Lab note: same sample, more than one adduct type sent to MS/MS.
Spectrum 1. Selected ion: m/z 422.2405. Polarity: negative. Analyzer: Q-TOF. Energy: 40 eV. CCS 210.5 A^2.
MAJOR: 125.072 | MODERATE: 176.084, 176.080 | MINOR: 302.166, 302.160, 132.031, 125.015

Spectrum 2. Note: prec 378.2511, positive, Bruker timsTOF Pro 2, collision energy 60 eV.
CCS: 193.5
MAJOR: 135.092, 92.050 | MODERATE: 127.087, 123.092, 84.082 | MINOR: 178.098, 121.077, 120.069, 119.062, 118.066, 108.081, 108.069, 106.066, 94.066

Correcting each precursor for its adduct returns 377.2423 from 422.2405 as [M+HCOO]-, 377.2438 from 378.2511 as [M+H]+.
FORMULA: C19H31N5O3
FRAGMENTS: from the [M+HCOO]- precursor, 176.084 C9H10N3O-, 125.072 C6H9N2O-
SMILES: CN(C)c1ncccc1CNC(=O)N1CCCC(NC(=O)OC(C)(C)C)C1
